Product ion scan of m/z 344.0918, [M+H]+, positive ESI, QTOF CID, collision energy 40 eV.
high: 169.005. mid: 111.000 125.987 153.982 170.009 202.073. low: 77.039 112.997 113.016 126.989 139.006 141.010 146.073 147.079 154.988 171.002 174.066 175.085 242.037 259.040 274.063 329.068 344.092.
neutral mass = 343.0836
precursor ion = C16H15ClN5O2+
fragments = 202.073 C9H8N5O+, 169.005 C8H6ClO2+, 111.000 C6H4Cl+
diagnostic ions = 77.039 = phenyl
formula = C16H14ClN5O2
rdbe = 12
groups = amide; methoxy; benzene ring; aryl chloride
smiles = COc1ccc(Cl)cc1C(=O)Nc1ccc(-n2cnnn2)c(C)c1
